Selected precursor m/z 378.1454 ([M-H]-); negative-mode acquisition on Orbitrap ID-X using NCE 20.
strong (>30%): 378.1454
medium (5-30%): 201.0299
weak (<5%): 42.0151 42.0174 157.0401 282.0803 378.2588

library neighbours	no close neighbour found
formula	C21H21N3O4
precursor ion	C21H20N3O4-
fragments	201.0299 C10H5N2O3-; 157.0401 C9H5N2O-
smiles	C1CC(c2ccc(OC)cc2)N(C(=O)Cn2c(=O)[nH]c3ccccc3c2=O)C1
